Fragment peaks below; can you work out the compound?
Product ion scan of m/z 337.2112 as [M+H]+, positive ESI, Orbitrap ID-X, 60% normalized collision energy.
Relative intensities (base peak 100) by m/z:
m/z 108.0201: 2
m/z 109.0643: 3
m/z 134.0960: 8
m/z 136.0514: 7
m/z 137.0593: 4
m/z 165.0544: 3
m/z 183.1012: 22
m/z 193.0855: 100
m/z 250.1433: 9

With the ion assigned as [M+H]+, the free molecule has mass 337.2112 - 1.0073 = 336.2039.
Tolerance 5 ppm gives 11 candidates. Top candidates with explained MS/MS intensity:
C13H29ClN6O2 -0.4 ppm, 71%
C16H30F2N2OS -2.3 ppm, 87%
C18H28N2O4 -2.9 ppm, 100%
C11H28N8O2S -5.0 ppm, 87%
Going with C18H28N2O4 here - most fragments fit it, -2.9 ppm off, RDBE 6.
Working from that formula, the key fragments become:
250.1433 C14H20NO3+, loss of morpholine (C4H9NO)
193.0855 C11H13O3+, loss of C7H16N2O
165.0544 C9H9O3+, loss of C9H20N2O
137.0593 C8H9O2+, loss of C10H20N2O2
136.0514 C8H8O2+, loss of C10H21N2O2
134.0960 C9H12N+, loss of C9H17NO4
109.0643 C7H9O+, loss of C11H20N2O3
Formula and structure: C18H28N2O4; CCOc1cc(OCC)cc(C(=O)NCCCN2CCOCC2)c1
